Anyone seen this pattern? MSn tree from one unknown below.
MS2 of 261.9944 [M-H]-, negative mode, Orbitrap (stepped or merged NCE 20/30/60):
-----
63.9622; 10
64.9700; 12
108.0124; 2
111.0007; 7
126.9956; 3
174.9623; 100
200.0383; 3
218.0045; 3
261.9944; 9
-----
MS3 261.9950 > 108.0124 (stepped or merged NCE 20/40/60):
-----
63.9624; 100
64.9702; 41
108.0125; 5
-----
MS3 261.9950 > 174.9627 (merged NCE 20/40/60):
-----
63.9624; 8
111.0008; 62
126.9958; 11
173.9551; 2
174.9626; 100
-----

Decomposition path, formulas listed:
C9H9ClNO4S- -(C7H3ClO2)-> C2H6NO2S-
C9H9ClNO4S- -(C3H5NO2)-> C6H4ClO2S-
Formula	C9H10ClNO4S
Smiles	CN(C)S(=O)(=O)c1ccc(C(=O)O)cc1Cl
